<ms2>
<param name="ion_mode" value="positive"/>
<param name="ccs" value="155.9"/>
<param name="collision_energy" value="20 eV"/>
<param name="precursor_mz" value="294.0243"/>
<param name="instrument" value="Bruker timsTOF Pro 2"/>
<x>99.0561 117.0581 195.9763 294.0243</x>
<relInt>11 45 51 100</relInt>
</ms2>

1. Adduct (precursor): [M+H-H2O]+
2. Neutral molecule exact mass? 311.0269
3. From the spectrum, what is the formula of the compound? C12H14BrN3O2
4. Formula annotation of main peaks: 195.9763 C8H7BrN+; 117.0581 C8H7N+; 99.0561 C4H7N2O+
5. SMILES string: CCc1nnc(CNc2cc(Br)ccc2CO)o1
